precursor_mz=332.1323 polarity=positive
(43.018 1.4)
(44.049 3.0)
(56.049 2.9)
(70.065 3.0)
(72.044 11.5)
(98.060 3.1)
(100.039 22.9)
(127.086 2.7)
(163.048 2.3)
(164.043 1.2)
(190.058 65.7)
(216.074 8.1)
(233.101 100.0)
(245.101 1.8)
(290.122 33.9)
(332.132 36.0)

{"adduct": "[M+H]+", "candidate_formulas": "C13H16F3N5O2 (-1.8 ppm), C9H22ClN5O6 (-2.5 ppm), C12H23F2NO5S (-4.5 ppm), C13H28Cl2NO2P (+4.7 ppm); 24 CHNOPSFCl formulas within 5 ppm", "formula": "C13H16F3N5O2", "fragments": "290.122 C11H15F3N5O+, 233.101 C9H12F3N4+, 216.074 C9H9F3N3+, 190.058 C7H7F3N3+, 100.039 C4H6NO2+, 98.060 C5H8NO+, 72.044 C3H6NO+", "groups": "amide, piperazine, pyrimidine, trifluoromethyl", "smiles": "CC(=O)NCC(=O)N1CCN(c2cc(C(F)(F)F)ncn2)CC1", "instrument": "Orbitrap ID-X", "collision_energy": "stepped or merged NCE 20/30/60"}
